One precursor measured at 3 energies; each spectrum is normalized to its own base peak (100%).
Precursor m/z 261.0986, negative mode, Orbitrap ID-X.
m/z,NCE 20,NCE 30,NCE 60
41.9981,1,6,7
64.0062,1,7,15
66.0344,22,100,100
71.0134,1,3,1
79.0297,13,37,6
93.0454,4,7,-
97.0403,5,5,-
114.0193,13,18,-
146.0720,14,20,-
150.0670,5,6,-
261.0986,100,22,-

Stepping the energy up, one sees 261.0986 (C12H13N4O3-) lose its lead to 66.0344 (C4H4N-).
Q: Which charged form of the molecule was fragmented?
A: [M-H]-
Q: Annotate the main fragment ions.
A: 146.0720 C8H8N3-, 114.0193 C4H4NO3-, 79.0297 C4H3N2-, 66.0344 C4H4N-
Q: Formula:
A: C12H14N4O3
Q: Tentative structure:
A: c1(-n2cccc2)c(C(=O)NC(C)C(=O)O)cnn1C
